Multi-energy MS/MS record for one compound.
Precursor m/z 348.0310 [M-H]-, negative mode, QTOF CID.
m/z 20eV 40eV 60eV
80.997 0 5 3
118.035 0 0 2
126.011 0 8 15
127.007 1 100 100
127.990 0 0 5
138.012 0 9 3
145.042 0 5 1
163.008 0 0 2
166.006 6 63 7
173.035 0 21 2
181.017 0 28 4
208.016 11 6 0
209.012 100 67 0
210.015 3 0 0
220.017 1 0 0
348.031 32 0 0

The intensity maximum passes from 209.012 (C9H6ClN2O2-) at low energy to 127.007 (C5H4ClN2-) at high energy.
fragments	209.012 C9H6ClN2O2-, 208.016 C10H7ClNO2-, 181.017 C8H6ClN2O-, 173.035 C9H5N2O2-, 166.006 C8H5ClNO-, 127.007 C5H4ClN2-, 126.011 C6H5ClN-
formula	C16H13Cl2N3O2
smiles	O=C(Nc1ccc(Cl)cn1)C1CC(=O)N(c2ccccc2Cl)C1
